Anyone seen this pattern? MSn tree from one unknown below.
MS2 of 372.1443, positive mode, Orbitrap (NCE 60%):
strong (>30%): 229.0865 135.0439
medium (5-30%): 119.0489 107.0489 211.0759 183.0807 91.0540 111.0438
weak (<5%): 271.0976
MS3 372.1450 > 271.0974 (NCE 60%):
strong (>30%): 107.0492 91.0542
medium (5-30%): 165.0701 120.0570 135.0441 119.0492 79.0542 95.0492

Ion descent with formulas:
C20H22NO6+ -(C4H7NO2)-> C16H15O4+
1. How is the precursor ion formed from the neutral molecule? [M+NH4]+
2. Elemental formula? C20H18O6
3. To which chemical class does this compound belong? Phenylpropanoids and polyketides / Stilbenes
4. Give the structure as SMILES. O(C(C)=O)c1ccc(C=Cc2cc(OC(C)=O)cc(OC(C)=O)c2)cc1
5. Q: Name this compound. triacetylresveratrol
